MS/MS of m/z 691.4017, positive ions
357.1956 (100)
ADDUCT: [2M+Na]+
FORMULA: C19H27FN2O2
INSTRUMENT: Bruker timsTOF Pro 2
COLLISION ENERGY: 40 eV
CCS: 260.8
